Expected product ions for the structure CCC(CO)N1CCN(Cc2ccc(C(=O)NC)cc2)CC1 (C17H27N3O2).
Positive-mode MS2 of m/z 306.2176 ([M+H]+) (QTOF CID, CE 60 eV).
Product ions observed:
127.124 23
120.082 100
119.074 5
118.042 6
107.050 7
98.097 9
91.055 8
90.047 11
89.039 4
84.081 5
84.069 5
77.039 6
